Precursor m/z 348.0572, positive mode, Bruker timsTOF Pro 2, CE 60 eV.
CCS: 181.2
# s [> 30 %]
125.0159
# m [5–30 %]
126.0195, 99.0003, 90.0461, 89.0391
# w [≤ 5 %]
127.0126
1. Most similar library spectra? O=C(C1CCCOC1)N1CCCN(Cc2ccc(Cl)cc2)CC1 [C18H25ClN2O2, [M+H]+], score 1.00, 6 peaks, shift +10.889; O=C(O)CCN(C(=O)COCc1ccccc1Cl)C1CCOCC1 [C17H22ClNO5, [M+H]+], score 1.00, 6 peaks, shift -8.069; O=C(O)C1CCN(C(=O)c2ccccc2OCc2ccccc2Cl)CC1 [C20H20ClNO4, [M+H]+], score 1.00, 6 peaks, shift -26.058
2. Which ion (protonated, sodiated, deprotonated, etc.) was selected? [M+H]+
3. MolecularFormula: C16H14ClN3O2S
4. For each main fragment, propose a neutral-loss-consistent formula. 125.0159 C7H6Cl+, 89.0391 C7H5+
5. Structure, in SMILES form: CS(=O)(=O)c1ccc2ncnc(NCc3ccccc3Cl)c2c1
